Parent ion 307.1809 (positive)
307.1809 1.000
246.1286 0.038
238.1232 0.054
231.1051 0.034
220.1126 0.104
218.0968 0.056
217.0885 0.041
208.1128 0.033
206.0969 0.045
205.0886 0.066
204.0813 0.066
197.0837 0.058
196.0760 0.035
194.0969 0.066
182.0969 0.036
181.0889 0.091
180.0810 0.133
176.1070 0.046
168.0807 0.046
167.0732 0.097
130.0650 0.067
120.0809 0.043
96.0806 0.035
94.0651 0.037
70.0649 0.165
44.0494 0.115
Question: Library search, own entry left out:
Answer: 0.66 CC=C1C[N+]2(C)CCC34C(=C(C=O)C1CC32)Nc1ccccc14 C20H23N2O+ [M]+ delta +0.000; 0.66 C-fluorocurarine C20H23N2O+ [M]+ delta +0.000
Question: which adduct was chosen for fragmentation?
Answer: [M+H]+
Question: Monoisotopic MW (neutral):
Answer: 306.1732
Question: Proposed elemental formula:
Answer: C20H22N2O
Question: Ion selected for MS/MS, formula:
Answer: C20H23N2O+
Question: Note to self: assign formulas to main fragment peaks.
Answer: 220.1126 C16H14N+, 181.0889 C13H11N+, 180.0810 C13H10N+, 167.0732 C12H9N+, 44.0494 C2H6N+
Question: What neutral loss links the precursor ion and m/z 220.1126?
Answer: C4H9NO
Question: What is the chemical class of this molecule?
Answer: Indoles
Question: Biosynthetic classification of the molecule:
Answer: Alkaloids / Tryptophan alkaloids
Question: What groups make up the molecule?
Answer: tertiary amine, benzene ring, piperidine
Question: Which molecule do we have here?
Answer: Koumine
Question: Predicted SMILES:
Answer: c12ccccc1C13CC4C5COC(CC5C1(C=C)CN4C)C3=N2
Question: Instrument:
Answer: Orbitrap ID-X
Question: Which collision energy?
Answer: NCE 20/60 merged
